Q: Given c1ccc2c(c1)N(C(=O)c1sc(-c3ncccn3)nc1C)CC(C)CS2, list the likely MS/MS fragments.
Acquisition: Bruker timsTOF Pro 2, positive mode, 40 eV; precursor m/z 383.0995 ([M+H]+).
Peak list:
204.0232  1000 / 383.1000  691 / 176.0289  144 / 177.0363  86 / 178.0433  66 / 136.0224  57 / 267.0707  37 / 152.0169  24 / 327.0384  23 / 164.0180  22
CCS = 185.9
